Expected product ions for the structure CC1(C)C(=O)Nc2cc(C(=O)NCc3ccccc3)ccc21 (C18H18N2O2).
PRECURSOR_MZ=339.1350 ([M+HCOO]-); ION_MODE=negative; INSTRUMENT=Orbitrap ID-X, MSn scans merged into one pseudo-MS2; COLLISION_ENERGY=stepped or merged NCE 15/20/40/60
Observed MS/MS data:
High: 277.0981 [C17H13N2O2-]; 278.1057 [C17H14N2O2-]; 293.1295 [C18H17N2O2-] | Mid: 41.9984 [CNO-]; 44.9978; 143.0377 [C9H5NO-]; 144.0455 [C9H6NO-]; 159.0690 [C10H9NO-]; 187.0511 [C10H7N2O2-] | Low: 145.0533 [C9H7NO-]; 159.0564 [C9H7N2O-]; 160.0767 [C10H10NO-]
